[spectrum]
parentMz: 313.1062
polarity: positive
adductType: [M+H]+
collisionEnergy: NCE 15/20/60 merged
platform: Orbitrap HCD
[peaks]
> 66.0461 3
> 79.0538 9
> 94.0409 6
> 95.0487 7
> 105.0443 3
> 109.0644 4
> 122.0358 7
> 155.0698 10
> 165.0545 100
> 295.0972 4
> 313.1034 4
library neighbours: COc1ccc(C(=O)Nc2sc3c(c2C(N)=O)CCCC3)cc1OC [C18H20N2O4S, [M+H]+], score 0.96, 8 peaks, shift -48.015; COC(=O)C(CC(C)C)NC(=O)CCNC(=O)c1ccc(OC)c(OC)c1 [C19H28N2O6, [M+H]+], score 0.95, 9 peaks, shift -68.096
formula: C18H16O5
precursor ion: C18H17O5+
fragments: 165.0545 C9H9O3+, 122.0358 C7H6O2+, 109.0644 C7H9O+, 95.0487 C6H7O+, 94.0409 C6H6O+, 79.0538 C6H7+
groups: lactone, ketone, methoxy, benzene ring
smiles: COc1ccc(C(=O)CC2OC(=O)c3ccccc32)cc1OC
